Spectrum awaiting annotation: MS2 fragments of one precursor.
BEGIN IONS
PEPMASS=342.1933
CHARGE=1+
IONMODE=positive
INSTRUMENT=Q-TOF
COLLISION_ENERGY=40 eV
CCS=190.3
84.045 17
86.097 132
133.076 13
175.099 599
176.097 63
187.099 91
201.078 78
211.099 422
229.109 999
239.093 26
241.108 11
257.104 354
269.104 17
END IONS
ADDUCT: [M+H]+
NEUTRAL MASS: 341.1852
PRECURSOR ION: C18H24N5O2+
FRAGMENTS: 229.109 C12H13N4O+, 211.099 C12H11N4+, 175.099 C9H11N4+
FORMULA: C18H23N5O2
RDBE: 10
GROUPS: amide; lactam; benzene ring
SMILES: Cc1ccc(-c2nnc(NC(=O)C3CC(=O)N(CC(C)C)C3)[nH]2)cc1
NAME: N-[5-(4-methylphenyl)-4H-1,2,4-triazol-3-yl]-1-(2-methylpropyl)-5-oxopyrrolidine-3-carboxamide
